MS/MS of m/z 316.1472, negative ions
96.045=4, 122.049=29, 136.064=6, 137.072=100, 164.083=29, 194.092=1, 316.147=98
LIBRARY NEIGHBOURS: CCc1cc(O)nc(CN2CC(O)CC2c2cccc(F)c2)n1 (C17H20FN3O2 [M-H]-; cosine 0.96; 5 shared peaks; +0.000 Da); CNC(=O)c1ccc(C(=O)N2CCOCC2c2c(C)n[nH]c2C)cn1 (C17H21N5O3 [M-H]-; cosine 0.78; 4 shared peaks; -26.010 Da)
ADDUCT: [M-H]-
FORMULA: C17H20FN3O2
GROUPS: alcohol, tertiary amine, benzene ring, pyrrolidine, pyrimidine, aryl fluoride
SMILES: CCc1cc(O)nc(CN2CC(O)CC2c2ccc(F)cc2)n1
INSTRUMENT: Bruker timsTOF Pro 2
COLLISION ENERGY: stepped 20/40/60 eV
CCS: 177.8
